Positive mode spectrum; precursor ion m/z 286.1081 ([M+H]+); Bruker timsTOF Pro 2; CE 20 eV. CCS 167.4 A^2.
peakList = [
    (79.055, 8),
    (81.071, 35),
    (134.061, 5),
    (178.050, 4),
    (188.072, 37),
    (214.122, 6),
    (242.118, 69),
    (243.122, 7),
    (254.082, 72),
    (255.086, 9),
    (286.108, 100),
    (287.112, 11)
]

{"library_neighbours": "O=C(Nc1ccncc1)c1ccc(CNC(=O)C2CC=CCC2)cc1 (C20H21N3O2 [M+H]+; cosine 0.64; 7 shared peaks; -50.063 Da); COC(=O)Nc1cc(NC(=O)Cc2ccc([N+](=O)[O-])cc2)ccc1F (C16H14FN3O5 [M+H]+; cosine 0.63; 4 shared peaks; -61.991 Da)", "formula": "C16H15NO4", "precursor_ion": "C16H16NO4+", "groups": "ester, imide, methoxy, benzene ring", "smiles": "COC(=O)c1ccc(N2C(=O)C3CC=CCC3C2=O)cc1"}
